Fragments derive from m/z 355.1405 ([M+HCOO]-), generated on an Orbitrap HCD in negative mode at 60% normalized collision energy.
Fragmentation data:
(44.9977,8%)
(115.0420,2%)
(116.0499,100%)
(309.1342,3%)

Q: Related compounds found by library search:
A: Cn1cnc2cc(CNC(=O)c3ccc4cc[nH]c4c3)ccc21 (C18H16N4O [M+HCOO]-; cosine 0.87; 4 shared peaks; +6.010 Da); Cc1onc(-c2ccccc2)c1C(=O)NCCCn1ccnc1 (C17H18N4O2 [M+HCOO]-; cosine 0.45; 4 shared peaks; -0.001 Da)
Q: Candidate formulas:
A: C9H22N6O4S (-0.1 ppm), C13H23FO7 (-1.6 ppm), C17H18N4O2 (-2.2 ppm); 17 CHNOPSFCl formulas within 5 ppm
Q: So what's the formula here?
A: C17H18N4O2
Q: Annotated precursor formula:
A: C18H19N4O4-
Q: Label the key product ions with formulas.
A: 116.0499 C8H6N-
Q: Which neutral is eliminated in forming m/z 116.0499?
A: C10H13N3O4
Q: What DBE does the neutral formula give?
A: 11
Q: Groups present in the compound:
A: amide; benzene ring; indole; pyrazole
Q: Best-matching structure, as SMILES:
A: O=C(Nc1cnn(CC2CCCO2)c1)c1ccc2[nH]ccc2c1
Q: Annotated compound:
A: N-{1-[(oxolan-2-yl)methyl]-1H-pyrazol-4-yl}-1H-indole-5-carboxamide
